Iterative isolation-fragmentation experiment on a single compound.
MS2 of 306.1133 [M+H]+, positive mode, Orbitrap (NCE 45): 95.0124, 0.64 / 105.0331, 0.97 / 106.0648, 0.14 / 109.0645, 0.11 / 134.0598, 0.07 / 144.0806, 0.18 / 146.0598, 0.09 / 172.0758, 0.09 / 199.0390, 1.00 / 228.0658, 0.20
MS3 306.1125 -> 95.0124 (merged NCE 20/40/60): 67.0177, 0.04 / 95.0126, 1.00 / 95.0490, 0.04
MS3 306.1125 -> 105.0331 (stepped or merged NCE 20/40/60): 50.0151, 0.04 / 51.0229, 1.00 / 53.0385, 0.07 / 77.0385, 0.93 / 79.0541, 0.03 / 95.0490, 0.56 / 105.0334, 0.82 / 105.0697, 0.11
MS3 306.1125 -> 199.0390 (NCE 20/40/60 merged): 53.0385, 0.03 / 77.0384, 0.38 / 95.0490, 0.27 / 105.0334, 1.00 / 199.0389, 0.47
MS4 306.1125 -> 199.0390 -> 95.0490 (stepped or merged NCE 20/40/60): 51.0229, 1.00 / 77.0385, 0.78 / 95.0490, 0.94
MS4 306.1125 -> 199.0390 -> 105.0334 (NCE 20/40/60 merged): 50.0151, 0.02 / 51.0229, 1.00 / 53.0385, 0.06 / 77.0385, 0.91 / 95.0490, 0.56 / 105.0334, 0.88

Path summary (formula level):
C19H16NO3+ -(C14H13NO)-> C5H3O2+
C19H16NO3+ -(C12H11NO2)-> C7H5O+
C19H16NO3+ -(C7H9N)-> C12H7O3+ -(C5H2O2)-> C7H5O+
Q: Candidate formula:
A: C19H15NO3
Q: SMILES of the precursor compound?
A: C(=O)(Nc1cccc(C)c1)c1ccc(C(=O)c2ccccc2)o1
